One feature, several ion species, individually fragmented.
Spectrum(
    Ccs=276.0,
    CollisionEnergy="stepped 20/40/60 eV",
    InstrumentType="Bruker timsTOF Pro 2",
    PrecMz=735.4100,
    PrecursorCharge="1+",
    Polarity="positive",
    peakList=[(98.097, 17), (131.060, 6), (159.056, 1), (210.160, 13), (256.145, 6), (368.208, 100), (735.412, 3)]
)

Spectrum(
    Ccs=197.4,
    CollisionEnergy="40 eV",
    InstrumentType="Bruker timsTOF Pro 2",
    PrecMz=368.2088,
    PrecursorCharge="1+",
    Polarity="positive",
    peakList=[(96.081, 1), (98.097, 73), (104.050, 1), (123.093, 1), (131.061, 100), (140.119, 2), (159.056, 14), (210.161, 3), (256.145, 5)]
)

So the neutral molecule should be 367.2014 from 735.4100 as [2M+H]+; 367.2015 from 368.2088 as [M+H]+.
Question: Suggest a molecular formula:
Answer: C20H25N5O2
Question: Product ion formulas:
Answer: from the [2M+H]+ precursor, 368.208 C20H26N5O2+; 256.145 C15H18N3O+; 210.160 C11H20N3O+; 131.060 C8H7N2+; 98.097 C6H12N+
Question: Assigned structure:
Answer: CC(C)c1nc(C2CCCCCN2C(=O)Cc2c[nH]c3ncccc23)no1
